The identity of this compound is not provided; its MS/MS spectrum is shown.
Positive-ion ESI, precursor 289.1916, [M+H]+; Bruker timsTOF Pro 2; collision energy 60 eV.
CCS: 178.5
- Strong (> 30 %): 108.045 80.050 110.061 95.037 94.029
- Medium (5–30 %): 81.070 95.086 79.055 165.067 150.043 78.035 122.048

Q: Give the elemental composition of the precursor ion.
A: C17H25N2O2+
Q: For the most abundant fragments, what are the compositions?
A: 110.061 C6H8NO+, 108.045 C6H6NO+, 95.086 C7H11+, 95.037 C5H5NO+, 94.029 C5H4NO+, 81.070 C6H9+, 80.050 C5H6N+, 79.055 C6H7+
Q: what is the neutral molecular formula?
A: C17H24N2O2
Q: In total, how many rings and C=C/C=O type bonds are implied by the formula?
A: 7
Q: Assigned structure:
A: Cn1c(C(=O)N2CCC(CC3CCCC3)C2)cccc1=O
